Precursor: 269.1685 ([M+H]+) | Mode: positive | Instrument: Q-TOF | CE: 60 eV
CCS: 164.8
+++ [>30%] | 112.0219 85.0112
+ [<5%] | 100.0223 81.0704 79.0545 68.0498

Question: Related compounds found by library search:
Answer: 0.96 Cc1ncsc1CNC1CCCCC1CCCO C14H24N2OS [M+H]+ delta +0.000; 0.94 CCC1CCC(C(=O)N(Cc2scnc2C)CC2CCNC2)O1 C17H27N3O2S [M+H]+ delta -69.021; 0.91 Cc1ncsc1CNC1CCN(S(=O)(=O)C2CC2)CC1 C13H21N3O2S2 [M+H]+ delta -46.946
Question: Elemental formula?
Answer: C14H24N2OS
Question: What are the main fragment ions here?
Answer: 112.0219 C5H6NS+, 81.0704 C6H9+, 79.0545 C6H7+
Question: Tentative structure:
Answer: Cc1ncsc1CNC(CCO)C1CCCCC1
